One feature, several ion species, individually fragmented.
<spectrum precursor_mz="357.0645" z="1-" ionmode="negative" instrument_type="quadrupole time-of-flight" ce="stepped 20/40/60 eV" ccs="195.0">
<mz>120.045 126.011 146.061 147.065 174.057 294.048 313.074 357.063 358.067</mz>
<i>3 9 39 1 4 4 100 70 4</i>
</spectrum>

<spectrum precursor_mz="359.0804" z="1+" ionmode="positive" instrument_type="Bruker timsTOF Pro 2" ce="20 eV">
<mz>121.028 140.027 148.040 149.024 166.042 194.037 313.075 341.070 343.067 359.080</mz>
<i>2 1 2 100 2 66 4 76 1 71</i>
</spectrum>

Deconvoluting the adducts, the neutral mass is 358.0718 from 357.0645 as [M-H]-; 358.0731 from 359.0804 as [M+H]+.
{"formula": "C18H15ClN2O4", "fragments": "from the [M-H]- precursor, 313.074 C17H14ClN2O2-, 174.057 C10H8NO2-, 146.061 C9H8NO-, 126.011 C6H5ClN-", "smiles": "O=C(O)c1cccc(C(=O)NC2CCN(c3cccc(Cl)c3)C2=O)c1"}
